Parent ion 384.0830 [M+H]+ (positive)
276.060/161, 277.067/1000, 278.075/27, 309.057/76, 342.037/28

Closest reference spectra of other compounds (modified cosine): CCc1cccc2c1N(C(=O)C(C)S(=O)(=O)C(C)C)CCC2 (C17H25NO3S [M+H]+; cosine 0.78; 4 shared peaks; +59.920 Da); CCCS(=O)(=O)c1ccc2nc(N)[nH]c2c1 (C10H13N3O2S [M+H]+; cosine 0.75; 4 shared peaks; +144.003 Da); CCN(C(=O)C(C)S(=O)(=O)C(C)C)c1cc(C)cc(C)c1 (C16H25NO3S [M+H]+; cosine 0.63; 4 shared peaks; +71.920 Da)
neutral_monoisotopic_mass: 383.0762
From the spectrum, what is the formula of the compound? C19H17N3O2S2
Peak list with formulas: 276.060 C16H10N3S+
Q: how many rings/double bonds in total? 13
Does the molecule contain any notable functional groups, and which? sulfone, aniline nitrogen, benzene ring, pyridine, thiazole
Identify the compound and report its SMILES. CC(C)S(=O)(=O)c1ccc2nccc(Nc3ccc4scnc4c3)c2c1
MS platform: Orbitrap ID-X
Collision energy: NCE 60%
